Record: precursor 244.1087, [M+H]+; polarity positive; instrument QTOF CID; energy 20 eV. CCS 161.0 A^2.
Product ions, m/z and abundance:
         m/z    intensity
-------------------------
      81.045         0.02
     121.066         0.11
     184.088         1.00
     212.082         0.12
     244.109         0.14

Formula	C13H13N3O2
Smiles	N(C(=O)C(OC)c1ccccc1)c1cnccn1
